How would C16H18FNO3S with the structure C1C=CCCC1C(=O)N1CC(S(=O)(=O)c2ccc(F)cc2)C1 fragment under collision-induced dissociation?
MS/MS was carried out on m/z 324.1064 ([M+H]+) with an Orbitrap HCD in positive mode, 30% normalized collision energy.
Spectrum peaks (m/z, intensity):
strong (>30%): 81.070 216.049
medium (5-30%): 56.049 109.065 142.996 158.991 324.106
weak (<5%): 79.054 91.054
